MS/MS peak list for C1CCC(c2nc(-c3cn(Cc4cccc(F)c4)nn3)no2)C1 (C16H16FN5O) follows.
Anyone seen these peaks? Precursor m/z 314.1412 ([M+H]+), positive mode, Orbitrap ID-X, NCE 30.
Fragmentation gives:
314.1416 | 6 "C16H17FN5O+"; 190.0775 | 7; 163.0665 | 6; 109.0444 | 100 "C7H6F+"; 69.0696 | 22 "C5H9+"
